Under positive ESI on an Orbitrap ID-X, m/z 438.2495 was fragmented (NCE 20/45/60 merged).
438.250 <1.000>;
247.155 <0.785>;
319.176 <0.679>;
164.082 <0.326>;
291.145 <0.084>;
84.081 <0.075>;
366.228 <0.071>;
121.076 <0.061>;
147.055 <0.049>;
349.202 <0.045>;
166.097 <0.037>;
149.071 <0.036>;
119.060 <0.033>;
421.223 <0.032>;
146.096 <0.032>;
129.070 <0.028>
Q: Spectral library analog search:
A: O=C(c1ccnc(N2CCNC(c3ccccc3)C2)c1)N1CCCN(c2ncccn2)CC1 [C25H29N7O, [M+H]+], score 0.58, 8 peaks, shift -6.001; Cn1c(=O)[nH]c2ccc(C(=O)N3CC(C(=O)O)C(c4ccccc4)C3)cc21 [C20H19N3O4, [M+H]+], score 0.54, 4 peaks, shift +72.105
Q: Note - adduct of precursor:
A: [M+H]+
Q: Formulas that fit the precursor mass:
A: C24H39NO2S2 (0.0 ppm), C24H31N5O3 (-1.1 ppm), C23H39Cl2F2N (-1.2 ppm), C24H34ClF2N3 (+3.0 ppm); 36 CHNOPSFCl formulas within 5 ppm
Q: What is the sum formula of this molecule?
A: C24H31N5O3
Q: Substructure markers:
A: 84.081 = tetrahydropyridinium (piperidine type)
Q: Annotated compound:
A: ETHYL 4-[2-(3-PHENYLPIPERAZIN-1-YL)PYRIDINE-4-AMIDO]PIPERIDINE-1-CARBOXYLATE
Q: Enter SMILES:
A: N1(C(=O)OCC)CCC(NC(=O)c2ccnc(N3CCNC(c4ccccc4)C3)c2)CC1
